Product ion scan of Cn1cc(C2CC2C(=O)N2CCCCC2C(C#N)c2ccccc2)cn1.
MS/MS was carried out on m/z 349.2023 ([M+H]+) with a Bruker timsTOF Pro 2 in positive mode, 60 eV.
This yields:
149.072:126[C8H9N2O+] 134.048:101[C7H6N2O+] 121.077:999[C7H9N2+] 107.061:245[C6H7N2+] 106.053:59[C6H6N2+] 104.050:115[C7H6N+] 94.066:502[C6H8N+] 93.058:100[C6H7N+] 84.081:647[C5H10N+] 80.050:356[C5H6N+] 77.039:64[C6H5+]
Collision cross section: 193.5
